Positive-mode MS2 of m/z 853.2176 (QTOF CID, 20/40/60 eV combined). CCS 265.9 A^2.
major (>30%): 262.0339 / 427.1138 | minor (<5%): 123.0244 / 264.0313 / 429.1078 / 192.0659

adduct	[2M+H]+
neutral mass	426.1050
precursor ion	C44H39F2N4O8S2+
fragments	123.0244 C7H4FO+
formula	C22H19FN2O4S
rdbe	14
groups	amide; phenol; benzene ring; thiophene; aryl fluoride
smiles	Cc1cc(NC(=O)c2cccc(F)c2)sc1C(=O)N1CCOc2cc(O)ccc2C1
